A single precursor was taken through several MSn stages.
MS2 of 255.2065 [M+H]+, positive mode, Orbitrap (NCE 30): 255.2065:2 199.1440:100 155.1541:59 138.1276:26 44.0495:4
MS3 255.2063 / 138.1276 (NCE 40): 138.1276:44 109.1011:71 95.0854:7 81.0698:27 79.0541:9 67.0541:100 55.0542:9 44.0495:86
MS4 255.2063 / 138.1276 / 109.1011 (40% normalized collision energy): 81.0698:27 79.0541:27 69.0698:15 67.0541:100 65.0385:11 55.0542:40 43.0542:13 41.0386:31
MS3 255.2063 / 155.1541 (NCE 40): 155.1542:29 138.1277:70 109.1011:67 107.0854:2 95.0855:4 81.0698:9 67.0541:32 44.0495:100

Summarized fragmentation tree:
C14H27N2O2+, minus C5H11NO2 gives C9H16N+, minus CH3N gives C8H13+
C14H27N2O2+, minus C5H8O2 gives C9H19N2+
Which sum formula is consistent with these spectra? C14H26N2O2. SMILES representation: CC(C)(C)OC(=O)NC1CCCC12CCNCC2.
